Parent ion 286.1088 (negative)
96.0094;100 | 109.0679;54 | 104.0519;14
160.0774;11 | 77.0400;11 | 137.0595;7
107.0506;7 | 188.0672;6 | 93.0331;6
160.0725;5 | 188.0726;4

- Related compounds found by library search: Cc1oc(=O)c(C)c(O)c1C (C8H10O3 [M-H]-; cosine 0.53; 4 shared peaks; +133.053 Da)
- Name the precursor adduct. [M-H]-
- Anyone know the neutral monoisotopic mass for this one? 287.1158
- Possible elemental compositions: C16H17NO4 (+1.1 ppm), C17H13N5 (-3.5 ppm), C7H16F3N7S (+7.2 ppm), C14H16F3NO2 (+9.6 ppm), C16H18ClN3 (-9.9 ppm); 31 CHNOPSFCl formulas within 10 ppm
- State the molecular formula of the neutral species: C16H17NO4
- Exercise: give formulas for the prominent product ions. 160.0774 C10H10NO-, 137.0595 C8H9O2-, 109.0679 C7H9O-, 104.0519 C7H6N-, 77.0400 C6H5-
- What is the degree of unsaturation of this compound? 9
- Identify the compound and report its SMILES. Cc1ccc(CCC(=O)NCc2cccc(C(=O)O)c2)o1
- Instrument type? Bruker timsTOF Pro 2
- Which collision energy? 40 eV
- CCS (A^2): 168.4
